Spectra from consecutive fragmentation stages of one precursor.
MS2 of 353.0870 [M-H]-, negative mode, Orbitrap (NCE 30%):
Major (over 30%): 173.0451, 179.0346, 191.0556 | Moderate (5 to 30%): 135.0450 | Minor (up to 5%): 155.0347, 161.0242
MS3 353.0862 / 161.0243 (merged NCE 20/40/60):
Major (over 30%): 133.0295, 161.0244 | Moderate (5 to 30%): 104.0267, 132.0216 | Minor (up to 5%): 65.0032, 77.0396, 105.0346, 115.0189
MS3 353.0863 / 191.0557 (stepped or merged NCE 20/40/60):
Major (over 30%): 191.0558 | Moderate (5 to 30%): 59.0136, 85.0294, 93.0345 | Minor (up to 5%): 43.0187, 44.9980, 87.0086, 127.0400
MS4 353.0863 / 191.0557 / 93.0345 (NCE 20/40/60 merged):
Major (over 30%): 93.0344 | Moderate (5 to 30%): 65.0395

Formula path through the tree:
C16H17O9-, minus C7H12O6 gives C9H5O3-
C16H17O9-, minus C9H6O3 gives C7H11O6-, minus CH6O5 gives C6H5O-
formula	C16H18O9
class	Alcohols and polyols
np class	Shikimates and Phenylpropanoids / Phenylpropanoids (C6-C3) / Cinnamic acids and derivatives
smiles	O=C(C=Cc1ccc(O)c(O)c1)OC1CC(O)(C(=O)O)CC(O)C1O
reported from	Malus pumila, Malus domestica, Hypericum perforatum and 419 more
